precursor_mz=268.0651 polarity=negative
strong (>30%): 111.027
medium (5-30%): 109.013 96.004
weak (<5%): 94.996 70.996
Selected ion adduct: [M-H]-
Which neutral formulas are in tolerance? C12H15NO4S (+0.7 ppm), C12H13ClFN3O (-2.8 ppm), C7H16ClN5O2S (+3.9 ppm), C7H10F3N5O3 (-4.5 ppm), C9H13F2NO6 (+4.8 ppm); 25 CHNOPSFCl formulas within 10 ppm
Composition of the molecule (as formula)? C12H15NO4S
Peak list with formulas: 111.027 C6H7S-, 109.013 C6H5S-, 96.004 C5H4S-, 94.996 C5H3S-
Calc. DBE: 6
What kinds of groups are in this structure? carboxylic acid; amide; morpholine; thiophene
Structure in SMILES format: s1c(C)cc(C(=O)N2CCOCC2C(=O)O)c1C
Which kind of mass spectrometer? Bruker timsTOF Pro 2
Collision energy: 60 eV
CCS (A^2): 163.0
